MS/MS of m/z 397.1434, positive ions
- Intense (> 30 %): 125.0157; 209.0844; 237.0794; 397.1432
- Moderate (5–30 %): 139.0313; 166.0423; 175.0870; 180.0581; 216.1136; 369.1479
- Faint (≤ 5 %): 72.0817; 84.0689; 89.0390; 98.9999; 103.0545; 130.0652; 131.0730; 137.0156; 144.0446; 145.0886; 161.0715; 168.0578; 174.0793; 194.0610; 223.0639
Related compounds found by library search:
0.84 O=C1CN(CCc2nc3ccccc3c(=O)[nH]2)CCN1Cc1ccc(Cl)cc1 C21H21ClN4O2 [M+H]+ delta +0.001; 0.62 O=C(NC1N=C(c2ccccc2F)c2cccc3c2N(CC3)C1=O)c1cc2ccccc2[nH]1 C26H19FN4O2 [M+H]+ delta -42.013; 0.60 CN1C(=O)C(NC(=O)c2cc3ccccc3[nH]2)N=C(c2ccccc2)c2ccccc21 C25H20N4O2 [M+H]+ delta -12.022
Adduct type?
[M+H]+
Neutral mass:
396.1353
Neutral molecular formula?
C21H21ClN4O2
Diagnostic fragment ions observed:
125.0157 = chlorobenzyl
2D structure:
O=c1c2ccccc2nc(CN2CCN(Cc3ccc(Cl)cc3)C(=O)C2)n1C
Name:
2-({4-[(4-chlorophenyl)methyl]-3-oxopiperazin-1-yl}methyl)-3-methyl-3,4-dihydroquinazolin-4-one
Instrument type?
Bruker timsTOF Pro 2
Which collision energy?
stepped 20/40/60 eV
CCS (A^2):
193.2
